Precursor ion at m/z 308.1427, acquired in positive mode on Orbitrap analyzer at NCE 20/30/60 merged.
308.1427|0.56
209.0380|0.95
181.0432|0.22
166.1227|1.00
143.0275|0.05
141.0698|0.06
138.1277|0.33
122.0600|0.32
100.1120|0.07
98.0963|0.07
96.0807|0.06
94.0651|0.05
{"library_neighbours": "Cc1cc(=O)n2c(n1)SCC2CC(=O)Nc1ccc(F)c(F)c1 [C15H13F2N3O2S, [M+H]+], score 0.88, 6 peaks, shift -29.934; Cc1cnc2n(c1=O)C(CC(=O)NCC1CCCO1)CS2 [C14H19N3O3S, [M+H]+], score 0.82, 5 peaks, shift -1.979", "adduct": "[M+H]+", "neutral_mass": "307.1354", "candidate_formulas": "C15H21N3O2S (-0.1 ppm), C12H19F2N3O4 (+3.5 ppm), C12H22FN3O3S (-3.8 ppm), C10H21F4N3OS (+4.2 ppm); 15 CHNOPSFCl formulas within 5 ppm", "formula": "C15H21N3O2S", "rdbe": "7", "smiles": "Cc1cnc2n(c1=O)C(CC(=O)N1CCC(C)CC1)CS2"}
